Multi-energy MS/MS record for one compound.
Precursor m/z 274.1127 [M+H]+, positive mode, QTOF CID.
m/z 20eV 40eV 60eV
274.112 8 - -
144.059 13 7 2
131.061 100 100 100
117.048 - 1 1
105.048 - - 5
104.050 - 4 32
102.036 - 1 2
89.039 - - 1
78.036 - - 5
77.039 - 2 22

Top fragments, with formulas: 144.059 C5H10N3S+, 131.061 C8H7N2+, 77.039 C6H5+. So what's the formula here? C13H15N5S. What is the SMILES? c1nc2cc(CNc3nc(C(C)C)ns3)ccc2[nH]1. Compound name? N-[(1H-1,3-benzodiazol-5-yl)methyl]-3-(propan-2-yl)-1,2,4-thiadiazol-5-amine.
